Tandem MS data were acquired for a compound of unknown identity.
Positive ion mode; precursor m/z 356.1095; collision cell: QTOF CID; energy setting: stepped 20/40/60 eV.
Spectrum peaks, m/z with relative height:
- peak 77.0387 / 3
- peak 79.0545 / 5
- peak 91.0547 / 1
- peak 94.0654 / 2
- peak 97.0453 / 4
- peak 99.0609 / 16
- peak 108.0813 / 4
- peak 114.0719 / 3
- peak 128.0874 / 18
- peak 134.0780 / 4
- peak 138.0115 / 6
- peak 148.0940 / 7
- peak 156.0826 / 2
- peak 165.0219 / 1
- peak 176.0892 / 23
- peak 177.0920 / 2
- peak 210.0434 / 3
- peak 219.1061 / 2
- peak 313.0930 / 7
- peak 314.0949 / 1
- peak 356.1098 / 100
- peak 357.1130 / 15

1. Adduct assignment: [M+H]+
2. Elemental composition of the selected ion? C15H17ClF2N5O+
3. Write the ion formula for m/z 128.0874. C7H11FN+
4. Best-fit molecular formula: C15H16ClF2N5O
5. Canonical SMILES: FC1(F)CCCC(NC(=O)Cn2nnc(-c3ccc(Cl)cc3)n2)C1
